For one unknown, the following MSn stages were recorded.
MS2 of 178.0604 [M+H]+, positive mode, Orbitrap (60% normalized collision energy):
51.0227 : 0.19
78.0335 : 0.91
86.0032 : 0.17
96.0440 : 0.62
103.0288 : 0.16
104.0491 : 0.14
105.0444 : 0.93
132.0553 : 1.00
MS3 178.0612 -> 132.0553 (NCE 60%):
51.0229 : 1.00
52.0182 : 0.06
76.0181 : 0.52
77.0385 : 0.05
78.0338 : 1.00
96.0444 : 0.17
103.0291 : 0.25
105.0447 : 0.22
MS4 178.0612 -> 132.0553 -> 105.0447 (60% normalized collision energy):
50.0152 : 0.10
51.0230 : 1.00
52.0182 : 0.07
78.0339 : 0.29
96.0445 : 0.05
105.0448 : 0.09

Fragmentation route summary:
C8H8N3O2+ -(CH2O2)-> C7H6N3+ -(CHN)-> C6H5N2+
Formula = C8H7N3O2
Smiles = O=C(O)Cn1ncc2cccnc21
